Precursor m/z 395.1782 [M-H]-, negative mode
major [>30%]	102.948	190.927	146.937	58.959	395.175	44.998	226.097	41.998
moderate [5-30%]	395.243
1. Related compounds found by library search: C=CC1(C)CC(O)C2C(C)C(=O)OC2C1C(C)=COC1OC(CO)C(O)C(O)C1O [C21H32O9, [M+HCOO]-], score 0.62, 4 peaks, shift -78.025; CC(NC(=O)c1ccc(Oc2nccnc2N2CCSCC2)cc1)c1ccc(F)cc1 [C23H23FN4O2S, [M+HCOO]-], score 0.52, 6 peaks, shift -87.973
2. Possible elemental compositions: C17H30ClF5O2 (+0.1 ppm), C23H25FN2O3 (+1.4 ppm), C21H30FO4P (-2.8 ppm), C17H27F3N2O5 (-4.4 ppm); 47 CHNOPSFCl formulas within 5 ppm
3. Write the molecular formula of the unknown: C23H25FN2O3
4. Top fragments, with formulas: 41.998 CNO-
5. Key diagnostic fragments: 41.998 = cyanate
6. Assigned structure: COc1ccc(C2(C(=O)NCCc3c[nH]c4ccc(F)cc34)CCOCC2)cc1
7. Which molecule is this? N-[2-(5-fluoro-1H-indol-3-yl)ethyl]-4-(4-methoxyphenyl)tetrahydro-2H-pyran-4-carboxamide
8. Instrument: Orbitrap ID-X, MSn scans merged into one pseudo-MS2
9. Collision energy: merged NCE 20/40/45/60
